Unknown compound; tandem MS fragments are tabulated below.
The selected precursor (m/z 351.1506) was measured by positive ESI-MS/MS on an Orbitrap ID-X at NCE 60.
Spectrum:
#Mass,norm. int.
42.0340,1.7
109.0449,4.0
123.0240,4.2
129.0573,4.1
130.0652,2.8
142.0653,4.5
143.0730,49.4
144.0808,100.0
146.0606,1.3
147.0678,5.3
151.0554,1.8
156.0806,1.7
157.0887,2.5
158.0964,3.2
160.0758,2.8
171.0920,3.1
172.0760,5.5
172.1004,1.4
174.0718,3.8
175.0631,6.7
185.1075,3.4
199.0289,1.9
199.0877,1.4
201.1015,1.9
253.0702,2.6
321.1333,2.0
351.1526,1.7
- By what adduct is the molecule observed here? [M+H]+
- Formula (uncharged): C21H19FN2O2
- What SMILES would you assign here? Cc1cc(C(=O)N2CCC(O)(c3ccc(F)cc3)C2)c2ccccc2n1
